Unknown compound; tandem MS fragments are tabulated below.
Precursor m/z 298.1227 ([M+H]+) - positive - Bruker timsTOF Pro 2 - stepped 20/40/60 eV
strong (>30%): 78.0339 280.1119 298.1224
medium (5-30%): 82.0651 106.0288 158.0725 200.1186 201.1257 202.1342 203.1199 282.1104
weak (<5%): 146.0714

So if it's [M+H]+, the molecule itself is 298.1227 - 1.0073 = 297.1154 Da.
Elemental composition C13H19N3O3S (+2.4 ppm, RDBE 6), picked from 31 formulas within 10 ppm.
Consistent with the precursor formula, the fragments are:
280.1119 C13H18N3O2S+, loss of water (H2O)
202.1342 C12H16N3+, loss of CH4O3S
200.1186 C12H14N3+, loss of CH6O3S
158.0725 C9H8N3+, loss of C4H12O3S
146.0714 C8H8N3+, loss of C5H12O3S
106.0288 C6H4NO+, loss of C7H16N2O2S
82.0651 C5H8N+, loss of C8H12N2O3S
78.0339 C5H4N+, loss of C8H16N2O3S
Output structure n1ccccc1C(=O)N1CCCCC1CNS(C)(=O)=O, formula C13H19N3O3S.
